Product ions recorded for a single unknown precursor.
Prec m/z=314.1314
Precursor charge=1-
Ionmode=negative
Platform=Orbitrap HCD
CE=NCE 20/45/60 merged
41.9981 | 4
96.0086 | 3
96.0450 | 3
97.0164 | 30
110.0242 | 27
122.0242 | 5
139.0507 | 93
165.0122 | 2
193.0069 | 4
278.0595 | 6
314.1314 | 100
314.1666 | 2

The [M-H]- assignment implies a neutral mass of 314.1314 + 1.0073 = 315.1387 Da.
Taking C14H19F2N3O3 from the 18 candidates at 5 ppm (-2.4 ppm error, RDBE 6).
Going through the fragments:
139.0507 C6H7N2O2-, loss of C8H11F2NO
122.0242 C6H4NO2-, loss of C8H14F2N2O
110.0242 C5H4NO2-, loss of C9H14F2N2O
97.0164 C4H3NO2-, loss of C10H15F2N2O
96.0086 C4H2NO2-, loss of C10H16F2N2O
41.9981 CNO-, loss of C13H18F2N2O2; cyanate
Confirmed: O=C1NC(=O)C2CN(C(=O)NCC3CCCCC3(F)F)CC12 (C14H19F2N3O3).
